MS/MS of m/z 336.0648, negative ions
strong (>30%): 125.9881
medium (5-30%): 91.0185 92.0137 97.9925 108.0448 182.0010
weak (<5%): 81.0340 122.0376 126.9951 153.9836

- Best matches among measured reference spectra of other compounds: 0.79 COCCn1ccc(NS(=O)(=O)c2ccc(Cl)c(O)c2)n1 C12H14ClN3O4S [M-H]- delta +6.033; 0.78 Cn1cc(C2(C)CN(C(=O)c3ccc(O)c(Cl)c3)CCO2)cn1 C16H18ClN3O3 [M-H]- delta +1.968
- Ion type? [M-H]-
- Determine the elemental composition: C16H16ClNO5
- What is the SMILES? COC(=O)c1cc(CN(C)C(=O)c2ccc(O)c(Cl)c2)oc1C
- Which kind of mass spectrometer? Bruker timsTOF Pro 2
- Energy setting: 60 eV
- CCS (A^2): 186.7
